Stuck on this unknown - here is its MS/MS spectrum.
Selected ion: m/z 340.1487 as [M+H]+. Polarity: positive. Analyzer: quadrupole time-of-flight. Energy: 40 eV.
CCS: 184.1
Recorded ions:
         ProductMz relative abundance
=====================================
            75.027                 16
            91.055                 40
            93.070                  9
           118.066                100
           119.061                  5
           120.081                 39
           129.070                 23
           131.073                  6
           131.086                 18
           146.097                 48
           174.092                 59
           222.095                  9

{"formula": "C19H21N3OS", "smiles": "CSC(C)C(=O)NCc1ccc(Cn2cnc3ccccc32)cc1"}
